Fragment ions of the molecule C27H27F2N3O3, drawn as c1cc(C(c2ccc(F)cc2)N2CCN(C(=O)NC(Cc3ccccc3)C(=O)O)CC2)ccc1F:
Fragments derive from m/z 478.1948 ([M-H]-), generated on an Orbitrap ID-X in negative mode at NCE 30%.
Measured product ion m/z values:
#m/z (Th)	Int.	ion
41.998	0.07	CNO-
147.044	0.44	C7H5N3O-
190.049	1.00
